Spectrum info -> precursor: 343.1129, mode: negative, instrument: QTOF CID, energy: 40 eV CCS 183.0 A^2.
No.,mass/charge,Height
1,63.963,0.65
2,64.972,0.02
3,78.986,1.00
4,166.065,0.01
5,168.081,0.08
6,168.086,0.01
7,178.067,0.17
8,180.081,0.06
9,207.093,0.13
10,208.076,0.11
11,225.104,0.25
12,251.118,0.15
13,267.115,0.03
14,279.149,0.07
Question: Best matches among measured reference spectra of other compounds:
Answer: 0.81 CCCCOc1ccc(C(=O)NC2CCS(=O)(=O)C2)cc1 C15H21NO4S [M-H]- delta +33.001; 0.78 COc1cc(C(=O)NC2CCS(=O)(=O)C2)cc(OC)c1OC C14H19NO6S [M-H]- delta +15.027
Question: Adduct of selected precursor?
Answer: [M-H]-
Question: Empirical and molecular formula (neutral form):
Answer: C18H20N2O3S
Question: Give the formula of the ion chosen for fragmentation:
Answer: C18H19N2O3S-
Question: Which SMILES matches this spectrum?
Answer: O=C(CNc1ccccc1-c1ccccc1)NC1CCS(=O)(=O)C1
